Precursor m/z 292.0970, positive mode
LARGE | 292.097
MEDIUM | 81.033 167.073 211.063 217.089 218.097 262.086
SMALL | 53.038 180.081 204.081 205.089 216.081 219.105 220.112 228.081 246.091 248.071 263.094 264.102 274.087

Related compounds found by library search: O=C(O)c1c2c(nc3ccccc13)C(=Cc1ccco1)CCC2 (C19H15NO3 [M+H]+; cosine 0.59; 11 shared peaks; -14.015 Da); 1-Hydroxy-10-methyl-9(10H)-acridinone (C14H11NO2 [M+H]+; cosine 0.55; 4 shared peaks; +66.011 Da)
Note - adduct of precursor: [M+H]+
What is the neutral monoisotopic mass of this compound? 291.0895
Formulas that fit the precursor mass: C18H13NO3 (+0.6 ppm), C10H14F5NO3 (+1.2 ppm), C7H16ClF2N5O3 (-4.3 ppm); 20 CHNOPSFCl formulas within 5 ppm
Anyone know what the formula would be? C18H13NO3
Determine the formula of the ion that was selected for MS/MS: C18H14NO3+
Determine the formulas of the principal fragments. 218.097 C16H12N+, 211.063 C13H9NO2+, 167.073 C12H9N+
Annotated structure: O=C(O)c1c2c(nc3ccccc13)C(=Cc1ccco1)CC2
MS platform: Orbitrap ID-X
Energy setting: merged NCE 20/45/60
